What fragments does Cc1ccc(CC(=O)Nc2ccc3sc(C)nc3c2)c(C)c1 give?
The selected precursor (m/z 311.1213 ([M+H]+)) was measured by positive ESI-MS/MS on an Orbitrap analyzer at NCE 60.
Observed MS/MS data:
low abundance [<5%]	80.049 132.068 91.054 125.006 137.029 150.025 177.048
less abundant [5-30%]	164.040 191.027 166.032
abundant [>30%]	165.048 119.086 124.022
